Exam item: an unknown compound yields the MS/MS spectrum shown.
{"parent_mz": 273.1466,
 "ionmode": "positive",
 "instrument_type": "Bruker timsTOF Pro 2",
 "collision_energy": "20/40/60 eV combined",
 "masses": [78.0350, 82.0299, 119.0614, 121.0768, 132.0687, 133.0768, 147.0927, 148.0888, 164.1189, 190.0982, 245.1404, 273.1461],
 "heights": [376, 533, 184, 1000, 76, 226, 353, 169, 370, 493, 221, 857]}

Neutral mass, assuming [M+H]+: 273.1466 - 1.0073 = 272.1393 Da.
Only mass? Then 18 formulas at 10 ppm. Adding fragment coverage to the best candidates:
C10H17FN6O2 -1.4 ppm, 88%
C13H16N6O +2.8 ppm, 100%
C11H21N4O2P -3.3 ppm, 82%
Going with C13H16N6O here - most fragments fit it, +2.8 ppm off, RDBE 9.
Explained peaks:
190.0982 C10H12N3O+, loss of C3H5N3
164.1189 C9H14N3+, loss of C4H3N3O
148.0888 C8H10N3+, loss of C5H7N3O
147.0927 C9H11N2+, loss of C4H6N4O
133.0768 C8H9N2+, loss of C5H8N4O
121.0768 C7H9N2+, loss of C6H8N4O
119.0614 C7H7N2+, loss of C6H10N4O
82.0299 C4H4NO+, loss of C9H13N5
78.0350 C5H4N+, loss of C8H13N5O
Record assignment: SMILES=c1cccnc1N1CCN(C(=O)c2cnnn2C)CC1; formula=C13H16N6O
